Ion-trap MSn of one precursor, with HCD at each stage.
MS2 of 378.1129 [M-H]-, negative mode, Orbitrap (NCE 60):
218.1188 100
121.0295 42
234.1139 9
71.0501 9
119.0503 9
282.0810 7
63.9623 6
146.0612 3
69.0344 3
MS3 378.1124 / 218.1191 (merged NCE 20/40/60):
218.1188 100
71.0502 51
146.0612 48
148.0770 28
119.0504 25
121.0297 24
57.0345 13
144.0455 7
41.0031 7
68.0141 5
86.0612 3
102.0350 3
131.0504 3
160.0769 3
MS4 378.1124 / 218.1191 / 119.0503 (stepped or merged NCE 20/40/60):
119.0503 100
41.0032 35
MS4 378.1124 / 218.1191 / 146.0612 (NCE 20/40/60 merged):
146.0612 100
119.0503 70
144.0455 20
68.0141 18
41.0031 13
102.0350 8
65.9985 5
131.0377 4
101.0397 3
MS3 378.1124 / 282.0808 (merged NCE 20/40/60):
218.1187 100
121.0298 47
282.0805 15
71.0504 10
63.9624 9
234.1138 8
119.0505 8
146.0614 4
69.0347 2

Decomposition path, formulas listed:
C17H20N3O5S-, minus C4H4N2O3S gives C13H16NO2-, minus C4H8O gives C9H8NO-
C17H20N3O5S-, minus C4H4N2O gives C13H16NO4S-
State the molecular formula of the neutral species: C17H21N3O5S. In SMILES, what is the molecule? Cc1cc(NS(=O)(=O)c2cccc(C(=O)N3CCOCC(C)C3)c2)no1.
